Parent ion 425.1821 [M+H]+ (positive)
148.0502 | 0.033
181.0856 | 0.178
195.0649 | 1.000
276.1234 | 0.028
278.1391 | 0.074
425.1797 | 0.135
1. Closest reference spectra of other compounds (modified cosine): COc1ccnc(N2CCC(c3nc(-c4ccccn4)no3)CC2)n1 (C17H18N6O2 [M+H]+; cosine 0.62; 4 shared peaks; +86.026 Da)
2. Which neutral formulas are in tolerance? C13H26FN8O5P (+0.1 ppm), C22H24N4O5 (+0.4 ppm), C13H30ClFN4O8 (+2.8 ppm), C20H29N2O6P (-3.5 ppm), C17H32F4O3S2 (+4.5 ppm); 82 CHNOPSFCl formulas within 5 ppm
3. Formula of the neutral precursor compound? C22H24N4O5
4. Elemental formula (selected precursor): C22H25N4O5+
5. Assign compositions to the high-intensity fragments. 278.1391 C15H20NO4+; 195.0649 C10H11O4+; 148.0502 C7H6N3O+
6. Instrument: Orbitrap ID-X
7. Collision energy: NCE 20
